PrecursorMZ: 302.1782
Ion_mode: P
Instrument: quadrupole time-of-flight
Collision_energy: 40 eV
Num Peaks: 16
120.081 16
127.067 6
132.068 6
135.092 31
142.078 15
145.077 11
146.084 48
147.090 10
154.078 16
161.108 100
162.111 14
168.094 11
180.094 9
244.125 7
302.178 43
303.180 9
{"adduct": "[M+H]+", "candidate_formulas": "C16H20FN5 (+2.2 ppm), C15H25ClFN3 (-3.9 ppm), C8H24FN7O2S (+4.3 ppm); 14 CHNOPSFCl formulas within 10 ppm", "formula": "C16H20FN5", "fragments": "161.108 C10H13N2+; 154.078 C7H9FN3+; 142.078 C6H9FN3+; 135.092 C8H11N2+; 120.081 C8H10N+", "groups": "piperidine; pyrimidine; aryl fluoride", "smiles": "Cc1nccc(C2CCCN(c3nc(C)nc(C)c3F)C2)n1"}
